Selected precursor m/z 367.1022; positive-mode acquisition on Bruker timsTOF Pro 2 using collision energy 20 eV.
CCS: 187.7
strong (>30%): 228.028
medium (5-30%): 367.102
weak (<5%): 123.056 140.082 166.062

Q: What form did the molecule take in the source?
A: [M+H]+
Q: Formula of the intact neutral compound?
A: C16H13F3N4O3
Q: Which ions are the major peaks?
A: 228.028 C10H5F3NO2+
Q: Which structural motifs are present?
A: amide; benzene ring; indole; trifluoromethyl
Q: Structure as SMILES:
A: O=C(NCc1nnc(C2CC2)o1)c1cc2ccc(OC(F)(F)F)cc2[nH]1
